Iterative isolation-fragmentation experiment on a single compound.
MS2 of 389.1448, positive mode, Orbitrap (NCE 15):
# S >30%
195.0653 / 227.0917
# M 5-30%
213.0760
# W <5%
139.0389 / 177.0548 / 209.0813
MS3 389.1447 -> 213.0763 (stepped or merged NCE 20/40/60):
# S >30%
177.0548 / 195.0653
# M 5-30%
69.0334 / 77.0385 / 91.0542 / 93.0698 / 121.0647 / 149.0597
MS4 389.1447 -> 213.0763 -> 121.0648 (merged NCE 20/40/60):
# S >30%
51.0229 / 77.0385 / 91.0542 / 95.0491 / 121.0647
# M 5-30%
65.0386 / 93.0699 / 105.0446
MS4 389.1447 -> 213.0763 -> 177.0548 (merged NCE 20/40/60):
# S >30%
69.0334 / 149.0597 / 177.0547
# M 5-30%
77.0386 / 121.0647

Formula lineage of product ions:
C17H25O10+ -(C7H12O5)-> C10H13O5+ -(C2H4O4)-> C8H9O+
C17H25O10+ -(C7H12O5)-> C10H13O5+ -(H4O2)-> C10H9O3+
Adduct	[M+H]+
Formula	C17H24O10
Class	Terpene glycosides
Np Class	Terpenoids / Monoterpenoids / Iridoids monoterpenoids
Smiles	O1C=C(C(=O)OC)C2C(=O)CC(C)C2C1OC1OC(CO)C(O)C(O)C1O
Name	Verbenalin
